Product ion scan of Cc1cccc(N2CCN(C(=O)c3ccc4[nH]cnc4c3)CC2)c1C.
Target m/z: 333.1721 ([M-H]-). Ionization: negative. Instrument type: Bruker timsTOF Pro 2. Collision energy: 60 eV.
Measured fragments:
115.0303/20% [C7H3N2-]
116.0381/100% [C7H4N2-]
130.0540/6%
142.0415/3% [C8H4N3-]
172.0525/4% [C9H6N3O-]
184.0518/5% [C10H6N3O-]
186.0669/4% [C10H8N3O-]
198.0677/4% [C11H8N3O-]
CCS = 193.2
